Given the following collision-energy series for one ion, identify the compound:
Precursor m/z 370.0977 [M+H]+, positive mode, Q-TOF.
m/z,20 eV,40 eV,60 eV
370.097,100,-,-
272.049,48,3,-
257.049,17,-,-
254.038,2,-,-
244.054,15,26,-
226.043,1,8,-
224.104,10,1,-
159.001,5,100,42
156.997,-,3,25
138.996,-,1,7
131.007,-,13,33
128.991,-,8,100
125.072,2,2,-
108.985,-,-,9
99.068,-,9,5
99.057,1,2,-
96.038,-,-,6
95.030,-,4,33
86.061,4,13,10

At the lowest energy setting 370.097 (C16H18ClFN3O4+) is the base peak; at the highest, 128.991 (C6H3ClF+) is.
FRAGMENTS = 272.049 C12H12ClFNO3+; 244.054 C11H12ClFNO2+; 159.001 C7H5ClFO+; 131.007 C6H5ClF+; 128.991 C6H3ClF+; 95.030 C6H4F+; 86.061 C4H8NO+
FORMULA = C16H17ClFN3O4
NAME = 2-(3-chloro-4-fluorophenoxy)-1-[(2R,4R)-2-(5-ethyl-1,3,4-oxadiazol-2-yl)-4-hydroxypyrrolidin-1-yl]ethan-1-one
SMILES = CCc1nnc(C2CC(O)CN2C(=O)COc2ccc(F)c(Cl)c2)o1
